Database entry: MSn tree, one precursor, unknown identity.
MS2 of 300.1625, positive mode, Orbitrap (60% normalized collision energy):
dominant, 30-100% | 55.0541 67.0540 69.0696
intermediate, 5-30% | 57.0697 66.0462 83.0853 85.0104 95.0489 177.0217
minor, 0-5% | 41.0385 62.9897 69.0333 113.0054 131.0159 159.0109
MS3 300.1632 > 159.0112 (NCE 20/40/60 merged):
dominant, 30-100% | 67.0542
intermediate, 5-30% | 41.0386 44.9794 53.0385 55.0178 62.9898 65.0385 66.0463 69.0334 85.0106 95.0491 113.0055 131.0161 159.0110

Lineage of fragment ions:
C15H26NO3S+ -(C9H19N)-> C6H7O3S+
ADDUCT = [M+H]+
FORMULA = C15H25NO3S
SMILES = CCC(NC(=O)CC1C=CS(=O)(=O)C1)C1CCCCC1
